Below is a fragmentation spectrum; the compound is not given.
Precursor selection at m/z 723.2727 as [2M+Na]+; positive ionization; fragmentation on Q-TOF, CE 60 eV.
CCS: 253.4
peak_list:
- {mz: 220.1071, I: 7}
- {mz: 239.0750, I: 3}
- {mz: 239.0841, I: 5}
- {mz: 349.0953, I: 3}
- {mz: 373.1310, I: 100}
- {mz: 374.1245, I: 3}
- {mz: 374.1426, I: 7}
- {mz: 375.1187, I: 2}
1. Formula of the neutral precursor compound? C16H22N4O3S
2. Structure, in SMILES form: CCc1nc(CC(=O)N2CCOCC2c2nnc(C(C)C)o2)cs1
